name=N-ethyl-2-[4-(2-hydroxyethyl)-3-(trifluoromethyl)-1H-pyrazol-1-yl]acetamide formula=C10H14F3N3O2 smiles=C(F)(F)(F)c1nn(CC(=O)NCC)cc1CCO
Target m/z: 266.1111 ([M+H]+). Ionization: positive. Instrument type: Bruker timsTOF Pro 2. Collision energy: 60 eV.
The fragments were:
#1 (78.0343 | 35)
#2 (80.0498 | 23)
#3 (92.0370 | 31) C5H4N2+
#4 (93.0451 | 100) C5H5N2+
#5 (101.0205 | 50)
#6 (102.0157 | 19)
#7 (105.0453 | 95) C6H5N2+
#8 (106.0533 | 16)
#9 (108.0248 | 39)
#10 (116.0307 | 28)
#11 (123.0358 | 36)
#12 (125.0517 | 22)
#13 (128.0311 | 43)
#14 (143.0423 | 18)
#15 (153.0464 | 15) C7H6FN2O+
#16 (155.0431 | 30)
#17 (161.0323 | 17) C6H4F3N2+
#18 (162.0408 | 15) C6H5F3N2+
#19 (163.0474 | 18) C6H6F3N2+
#20 (175.0496 | 16)
